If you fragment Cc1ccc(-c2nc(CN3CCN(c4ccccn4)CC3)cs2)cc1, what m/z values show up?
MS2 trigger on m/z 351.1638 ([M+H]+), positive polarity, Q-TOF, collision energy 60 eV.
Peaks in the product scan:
<pre>
70.996|34
78.034|21 "C5H4N+"
91.055|8 "C7H7+"
94.066|4
95.061|7 "C5H7N2+"
107.061|4 "C6H7N2+"
118.066|100 "C8H8N+"
121.077|44 "C7H9N2+"
128.063|4
147.092|7 "C9H11N2+"
161.043|5
188.053|16 "C11H10NS+"
</pre>
Ion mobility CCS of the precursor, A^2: 189.1
